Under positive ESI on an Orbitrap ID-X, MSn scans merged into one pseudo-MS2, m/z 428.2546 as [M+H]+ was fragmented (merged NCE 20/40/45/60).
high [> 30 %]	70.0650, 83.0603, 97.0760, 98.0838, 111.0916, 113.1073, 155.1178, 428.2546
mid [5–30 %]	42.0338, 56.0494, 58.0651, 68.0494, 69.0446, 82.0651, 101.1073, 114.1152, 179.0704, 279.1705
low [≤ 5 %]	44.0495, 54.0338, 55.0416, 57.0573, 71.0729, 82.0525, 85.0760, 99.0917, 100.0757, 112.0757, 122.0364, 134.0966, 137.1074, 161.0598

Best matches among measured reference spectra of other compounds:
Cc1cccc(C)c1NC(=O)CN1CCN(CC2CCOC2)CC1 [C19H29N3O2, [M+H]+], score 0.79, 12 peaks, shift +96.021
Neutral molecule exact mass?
427.2471
Q: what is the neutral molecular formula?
C24H33N3O4
The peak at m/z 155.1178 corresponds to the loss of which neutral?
C16H19NO3
Which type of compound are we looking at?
Anisoles
Candidate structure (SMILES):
COc1ccccc1OCC(O)CN1CCN(CC(=O)Nc2c(C)cccc2C)CC1
Q: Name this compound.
ranolazine
